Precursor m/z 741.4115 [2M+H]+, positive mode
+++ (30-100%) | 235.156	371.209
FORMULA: C20H26N4O3
FRAGMENTS: 371.209 C20H27N4O3+; 235.156 C12H19N4O+
NAME: 4-[1-(cyclopentylmethyl)-5-methyl-1H-1,2,3-triazole-4-carbonyl]-8-methoxy-2,3,4,5-tetrahydro-1,4-benzoxazepine
SMILES: COc1ccc2c(c1)OCCN(C(=O)c1nnn(CC3CCCC3)c1C)C2
INSTRUMENT: Bruker timsTOF Pro 2
COLLISION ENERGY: 40 eV
CCS: 269.3
